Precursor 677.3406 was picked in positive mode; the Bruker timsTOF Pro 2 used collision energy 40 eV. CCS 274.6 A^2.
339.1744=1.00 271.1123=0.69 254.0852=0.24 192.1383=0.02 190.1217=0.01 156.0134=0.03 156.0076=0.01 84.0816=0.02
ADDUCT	[2M+H]+
FORMULA	C17H26N2O3S
FRAGMENTS	254.0852 C12H16NO3S+
SMILES	CCC(CC)C(=O)Nc1ccc(S(=O)(=O)NC2CCCC2)cc1
